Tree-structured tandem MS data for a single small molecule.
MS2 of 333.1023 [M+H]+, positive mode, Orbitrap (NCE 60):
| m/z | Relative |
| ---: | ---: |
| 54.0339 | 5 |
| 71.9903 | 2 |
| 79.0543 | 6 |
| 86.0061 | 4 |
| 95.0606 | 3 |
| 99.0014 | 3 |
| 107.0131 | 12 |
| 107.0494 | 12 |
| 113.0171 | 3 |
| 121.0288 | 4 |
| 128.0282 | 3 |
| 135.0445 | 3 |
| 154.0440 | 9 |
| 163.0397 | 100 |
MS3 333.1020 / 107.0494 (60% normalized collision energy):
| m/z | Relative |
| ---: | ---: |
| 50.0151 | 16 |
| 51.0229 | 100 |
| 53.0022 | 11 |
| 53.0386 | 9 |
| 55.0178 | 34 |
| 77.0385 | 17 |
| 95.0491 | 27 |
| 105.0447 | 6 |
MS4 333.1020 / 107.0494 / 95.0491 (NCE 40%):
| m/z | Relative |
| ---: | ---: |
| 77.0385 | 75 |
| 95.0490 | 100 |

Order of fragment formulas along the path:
C15H17N4O3S+, minus C8H10N4O2S gives C7H7O+, minus C gives C6H7O+
Neutral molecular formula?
C15H16N4O3S
Identify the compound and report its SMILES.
Cc1nnc(N2CC(NC(=O)c3cccc4c3OCCO4)C2)s1
